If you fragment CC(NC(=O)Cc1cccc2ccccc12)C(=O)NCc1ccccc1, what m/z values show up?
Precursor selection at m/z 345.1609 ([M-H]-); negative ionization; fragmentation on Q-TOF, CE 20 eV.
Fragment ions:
141.0715,497 <C11H9->
167.0507,43 <C12H7O->
177.1031,625 <C10H13N2O->
203.0828,1000 <C11H11N2O2->
345.1595,106 <C22H21N2O2->
